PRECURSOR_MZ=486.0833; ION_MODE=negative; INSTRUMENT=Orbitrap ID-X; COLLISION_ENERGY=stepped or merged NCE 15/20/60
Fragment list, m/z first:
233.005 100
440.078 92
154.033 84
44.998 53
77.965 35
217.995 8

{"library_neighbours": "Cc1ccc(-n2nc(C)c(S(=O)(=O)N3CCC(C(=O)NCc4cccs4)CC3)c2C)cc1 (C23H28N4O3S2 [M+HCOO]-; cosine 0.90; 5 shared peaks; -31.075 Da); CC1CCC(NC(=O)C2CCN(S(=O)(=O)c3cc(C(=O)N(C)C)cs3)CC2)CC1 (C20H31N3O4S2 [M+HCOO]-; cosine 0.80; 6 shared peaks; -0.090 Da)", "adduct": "[M+HCOO]-", "formula": "C18H23N3O4S3", "neutral_losses": "CH2O2 (formic acid from the adduct) to 440.078", "smiles": "CN(C)C(=O)c1csc(S(=O)(=O)N2CCC(C(=O)NCc3cccs3)CC2)c1", "name": "1-{[4-(DIMETHYLCARBAMOYL)THIOPHEN-2-YL]SULFONYL}-N-[(THIOPHEN-2-YL)METHYL]PIPERIDINE-4-CARBOXAMIDE"}
